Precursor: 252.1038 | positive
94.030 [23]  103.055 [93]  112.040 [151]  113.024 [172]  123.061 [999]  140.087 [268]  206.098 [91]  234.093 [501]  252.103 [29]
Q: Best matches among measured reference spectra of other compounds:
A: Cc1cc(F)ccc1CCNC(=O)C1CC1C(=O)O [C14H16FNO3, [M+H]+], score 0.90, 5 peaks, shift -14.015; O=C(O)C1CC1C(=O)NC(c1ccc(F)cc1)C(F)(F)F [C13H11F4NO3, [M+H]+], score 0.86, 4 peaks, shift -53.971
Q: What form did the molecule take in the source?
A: [M+H]+
Q: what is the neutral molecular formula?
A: C13H14FNO3
Q: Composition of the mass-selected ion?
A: C13H15FNO3+
Q: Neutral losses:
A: H2O (water) to 234.093; CH2O2 (formic acid (or H2O + CO)) to 206.098
Q: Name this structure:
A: 2-{[2-(3-fluorophenyl)ethyl]carbamoyl}cyclopropane-1-carboxylic acid
Q: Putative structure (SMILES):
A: O=C(O)C1CC1C(=O)NCCc1cccc(F)c1
Q: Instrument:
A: Bruker timsTOF Pro 2
Q: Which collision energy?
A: 20 eV
Q: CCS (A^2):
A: 156.6
